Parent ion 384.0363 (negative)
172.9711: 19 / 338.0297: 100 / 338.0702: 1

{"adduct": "[M+HCOO]-", "formula": "C14H15BrFN3O", "fragments": "338.0297 C14H14BrFN3O-", "smiles": "Cc1nn(CCC(=O)Nc2ccc(F)cc2)c(C)c1Br", "instrument": "Orbitrap ID-X", "collision_energy": "NCE 20"}
